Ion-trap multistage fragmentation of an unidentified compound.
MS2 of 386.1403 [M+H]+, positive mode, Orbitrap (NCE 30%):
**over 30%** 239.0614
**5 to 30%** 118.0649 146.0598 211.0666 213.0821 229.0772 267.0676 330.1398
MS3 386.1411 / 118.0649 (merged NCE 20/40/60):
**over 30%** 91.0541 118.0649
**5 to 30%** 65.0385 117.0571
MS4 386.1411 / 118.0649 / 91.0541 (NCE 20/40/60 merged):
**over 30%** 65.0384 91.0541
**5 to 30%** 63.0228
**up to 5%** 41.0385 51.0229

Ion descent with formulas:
C22H17FN5O+, minus C14H9FN4O gives C8H8N+, minus CHN gives C7H7+
Formula: C22H16FN5O
Smiles: n1nc(C(=O)N2CCc3ccccc32)c(-c2ccccn2)n1-c1ccccc1F
